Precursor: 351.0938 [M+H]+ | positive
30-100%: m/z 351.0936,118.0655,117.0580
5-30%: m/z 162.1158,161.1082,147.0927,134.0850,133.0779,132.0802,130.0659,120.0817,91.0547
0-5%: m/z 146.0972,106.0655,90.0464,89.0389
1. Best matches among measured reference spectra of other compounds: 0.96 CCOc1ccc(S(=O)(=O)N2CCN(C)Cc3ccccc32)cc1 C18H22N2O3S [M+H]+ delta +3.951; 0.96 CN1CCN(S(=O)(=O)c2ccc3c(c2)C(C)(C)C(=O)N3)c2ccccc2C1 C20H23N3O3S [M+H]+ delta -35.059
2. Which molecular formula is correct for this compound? C17H19ClN2O2S
3. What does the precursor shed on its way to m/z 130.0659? C8H12ClNO2S
4. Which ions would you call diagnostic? 91.0547 = benzyl/tropylium
5. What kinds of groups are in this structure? tertiary amine, aniline nitrogen, sulfonamide, benzene ring, aryl chloride
6. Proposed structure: Cc1ccc(Cl)cc1S(=O)(=O)N1CCN(C)Cc2ccccc21
7. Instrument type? Bruker timsTOF Pro 2
8. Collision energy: 20/40/60 eV combined
9. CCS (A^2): 173.2
